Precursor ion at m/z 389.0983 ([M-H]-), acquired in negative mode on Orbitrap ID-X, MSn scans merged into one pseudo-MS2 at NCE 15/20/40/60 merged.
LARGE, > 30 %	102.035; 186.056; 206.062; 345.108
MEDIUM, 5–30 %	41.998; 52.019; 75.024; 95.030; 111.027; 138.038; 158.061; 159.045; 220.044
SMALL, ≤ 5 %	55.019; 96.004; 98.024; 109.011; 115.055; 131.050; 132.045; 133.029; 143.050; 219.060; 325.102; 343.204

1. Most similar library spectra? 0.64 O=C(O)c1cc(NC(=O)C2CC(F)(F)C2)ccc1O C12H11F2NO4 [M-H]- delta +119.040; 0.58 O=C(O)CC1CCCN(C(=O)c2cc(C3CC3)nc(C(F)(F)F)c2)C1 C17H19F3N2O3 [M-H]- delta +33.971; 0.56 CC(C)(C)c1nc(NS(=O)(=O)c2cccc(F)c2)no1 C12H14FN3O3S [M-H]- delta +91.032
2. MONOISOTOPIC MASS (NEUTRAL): 390.1050
3. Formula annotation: C19H19FN2O4S
4. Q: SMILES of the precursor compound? C(CC(=O)NC(C(=O)O)c1ccccc1F)C(=O)N1CCc2sccc2C1
